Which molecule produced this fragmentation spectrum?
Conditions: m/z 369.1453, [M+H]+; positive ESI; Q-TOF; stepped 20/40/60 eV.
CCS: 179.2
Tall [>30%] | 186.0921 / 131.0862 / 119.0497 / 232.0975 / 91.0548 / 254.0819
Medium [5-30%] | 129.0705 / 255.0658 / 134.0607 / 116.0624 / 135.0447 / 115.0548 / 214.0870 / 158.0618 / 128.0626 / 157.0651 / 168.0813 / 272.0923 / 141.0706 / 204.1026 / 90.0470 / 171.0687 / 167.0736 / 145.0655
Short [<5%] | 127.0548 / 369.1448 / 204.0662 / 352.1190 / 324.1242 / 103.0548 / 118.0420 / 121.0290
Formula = C20H20N2O5
Groups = carboxylic acid, amide, benzene ring
Smiles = NC(=O)c1ccccc1OCc1cccc(C(=O)N(CC(=O)O)C2CC2)c1
